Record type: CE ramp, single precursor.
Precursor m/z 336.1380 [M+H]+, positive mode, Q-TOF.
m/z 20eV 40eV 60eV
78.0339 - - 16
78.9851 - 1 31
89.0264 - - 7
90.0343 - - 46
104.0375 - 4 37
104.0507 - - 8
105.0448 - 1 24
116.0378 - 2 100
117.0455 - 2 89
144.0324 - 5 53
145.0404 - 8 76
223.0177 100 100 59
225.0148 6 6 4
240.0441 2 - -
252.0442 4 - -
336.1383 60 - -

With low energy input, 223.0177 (C9H7N2O3S+) is the prominent product ion; with high energy input, 116.0378 (C7H4N2+) is.
Question: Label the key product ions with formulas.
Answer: 223.0177 C9H7N2O3S+; 145.0404 C8H5N2O+; 144.0324 C8H4N2O+; 117.0455 C7H5N2+; 116.0378 C7H4N2+; 78.9851 CH3O2S+; 78.0339 C5H4N+
Question: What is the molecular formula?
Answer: C16H21N3O3S
Question: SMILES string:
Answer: CC(C)C1CCCN1C(=O)c1nc(S(C)(=O)=O)n2ccccc12
